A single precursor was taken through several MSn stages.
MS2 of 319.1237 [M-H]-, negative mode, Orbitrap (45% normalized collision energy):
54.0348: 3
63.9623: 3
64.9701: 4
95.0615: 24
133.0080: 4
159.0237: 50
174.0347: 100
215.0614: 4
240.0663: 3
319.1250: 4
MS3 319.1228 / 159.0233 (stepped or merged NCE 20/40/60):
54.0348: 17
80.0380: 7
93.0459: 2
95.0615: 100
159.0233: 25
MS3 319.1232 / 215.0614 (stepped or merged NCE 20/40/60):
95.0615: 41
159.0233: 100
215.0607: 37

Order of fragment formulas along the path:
C15H19N4O2S-, minus C10H12N2 gives C5H7N2O2S-
1. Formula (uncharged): C15H20N4O2S
2. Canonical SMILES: c1(C)nn(C)cc1S(=O)(=O)NCC1Cc2ccccc2CN1
